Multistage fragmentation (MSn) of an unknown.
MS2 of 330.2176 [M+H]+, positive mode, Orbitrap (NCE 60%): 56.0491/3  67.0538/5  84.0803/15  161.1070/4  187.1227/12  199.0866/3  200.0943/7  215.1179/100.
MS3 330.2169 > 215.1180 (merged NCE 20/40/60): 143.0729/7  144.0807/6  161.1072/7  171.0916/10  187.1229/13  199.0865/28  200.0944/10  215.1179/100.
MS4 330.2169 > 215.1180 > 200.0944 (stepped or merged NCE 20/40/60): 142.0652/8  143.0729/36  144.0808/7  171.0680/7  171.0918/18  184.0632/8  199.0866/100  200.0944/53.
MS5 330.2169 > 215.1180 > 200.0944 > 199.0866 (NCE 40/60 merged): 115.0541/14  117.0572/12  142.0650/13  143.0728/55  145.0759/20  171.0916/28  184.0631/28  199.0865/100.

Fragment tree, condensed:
C19H28N3O2+ -(C6H13NO)-> C13H15N2O+ -(CH3)-> C12H12N2O+ -(H)-> C12H11N2O+
Which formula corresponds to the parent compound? C19H27N3O2. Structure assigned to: 6-(dimethylamino)-3-[(2,6-dimethyl-4-morpholinyl)methyl]-2-methyl-4-quinolinol. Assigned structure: Cc1[nH]c2ccc(N(C)C)cc2c(=O)c1CN1CC(C)OC(C)C1.
